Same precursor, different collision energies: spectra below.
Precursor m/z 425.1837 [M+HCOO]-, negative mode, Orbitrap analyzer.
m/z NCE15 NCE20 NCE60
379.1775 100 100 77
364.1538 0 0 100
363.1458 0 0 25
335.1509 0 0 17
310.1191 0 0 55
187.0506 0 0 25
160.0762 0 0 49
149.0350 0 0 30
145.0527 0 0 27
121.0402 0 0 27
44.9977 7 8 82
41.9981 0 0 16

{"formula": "C21H24N4O3", "smiles": "c12cc(C(=O)NCc3cccc(N4CCOCC4)n3)ccc1C(C)(C)C(=O)N2", "name": "3,3-dimethyl-N-{[6-(morpholin-4-yl)pyridin-2-yl]methyl}-2-oxo-2,3-dihydro-1H-indole-6-carboxamide"}
